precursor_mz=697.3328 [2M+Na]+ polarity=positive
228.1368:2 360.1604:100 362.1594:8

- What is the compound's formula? C18H27NO3S
- Molecular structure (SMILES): Cc1ccc(C(C)(C)CNC(=O)CS(=O)(=O)C2CCCC2)cc1
- Instrument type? Bruker timsTOF Pro 2
- Collision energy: 40 eV
- Collision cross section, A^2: 264.4
